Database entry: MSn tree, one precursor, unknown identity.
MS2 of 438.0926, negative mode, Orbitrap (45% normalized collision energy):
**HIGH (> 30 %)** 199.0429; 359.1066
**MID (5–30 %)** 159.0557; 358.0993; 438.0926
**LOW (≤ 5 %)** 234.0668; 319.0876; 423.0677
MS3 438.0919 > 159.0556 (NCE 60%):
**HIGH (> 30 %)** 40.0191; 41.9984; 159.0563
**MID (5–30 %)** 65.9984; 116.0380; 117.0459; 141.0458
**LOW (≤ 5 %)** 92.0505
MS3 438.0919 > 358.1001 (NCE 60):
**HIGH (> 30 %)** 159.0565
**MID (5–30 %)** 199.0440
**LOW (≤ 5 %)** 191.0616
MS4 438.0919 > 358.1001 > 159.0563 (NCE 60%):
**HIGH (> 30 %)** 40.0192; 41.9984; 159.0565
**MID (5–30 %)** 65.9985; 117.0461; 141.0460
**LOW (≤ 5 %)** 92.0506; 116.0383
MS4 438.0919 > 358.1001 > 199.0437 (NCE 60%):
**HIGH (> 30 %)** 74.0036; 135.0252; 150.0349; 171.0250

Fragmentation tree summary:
C22H17FN3O4S- -(C13H10FNO3S)-> C9H7N2O-
adduct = [M-H]-
formula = C22H18FN3O4S
smiles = COc1ccc(S(=O)(=O)Nc2ccc(-n3c(C)nc4ccccc4c3=O)cc2)cc1F
